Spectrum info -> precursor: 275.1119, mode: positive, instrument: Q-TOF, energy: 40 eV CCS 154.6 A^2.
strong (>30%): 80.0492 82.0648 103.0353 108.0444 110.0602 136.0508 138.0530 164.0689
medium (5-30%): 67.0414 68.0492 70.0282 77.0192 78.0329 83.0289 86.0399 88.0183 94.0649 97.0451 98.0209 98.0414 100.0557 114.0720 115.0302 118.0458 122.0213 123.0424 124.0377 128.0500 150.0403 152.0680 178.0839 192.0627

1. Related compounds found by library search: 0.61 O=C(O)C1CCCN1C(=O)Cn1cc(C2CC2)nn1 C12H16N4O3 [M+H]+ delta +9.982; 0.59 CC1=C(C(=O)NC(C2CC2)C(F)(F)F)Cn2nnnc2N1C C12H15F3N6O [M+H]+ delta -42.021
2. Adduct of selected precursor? [M+H]+
3. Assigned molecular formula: C11H13F3N4O
4. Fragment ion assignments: 103.0353 C5H5F2+; 82.0648 C5H8N+; 80.0492 C5H6N+
5. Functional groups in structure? amide, pyrrolidine, trifluoromethyl
6. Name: 1-(prop-2-en-1-yl)-4-[(2S)-2-(trifluoromethyl)pyrrolidine-1-carbonyl]-1H-1,2,3-triazole
7. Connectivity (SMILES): C=CCn1cc(C(=O)N2CCCC2C(F)(F)F)nn1
